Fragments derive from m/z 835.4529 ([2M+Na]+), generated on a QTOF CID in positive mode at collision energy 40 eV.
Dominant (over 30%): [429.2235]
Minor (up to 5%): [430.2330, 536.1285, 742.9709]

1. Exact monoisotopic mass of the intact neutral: 406.2329
2. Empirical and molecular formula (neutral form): C19H30N6O4
